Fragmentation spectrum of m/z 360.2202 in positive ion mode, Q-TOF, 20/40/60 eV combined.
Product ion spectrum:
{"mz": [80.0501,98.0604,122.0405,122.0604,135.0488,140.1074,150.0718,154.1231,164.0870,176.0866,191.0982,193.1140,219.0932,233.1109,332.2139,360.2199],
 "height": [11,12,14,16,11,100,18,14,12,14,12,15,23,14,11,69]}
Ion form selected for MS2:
[M+H]+
Provide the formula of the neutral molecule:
C19H26FN5O
Tentative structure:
CC(C)CCn1cc(C(=O)N2CCN(c3cccc(F)c3)CC2C)nn1
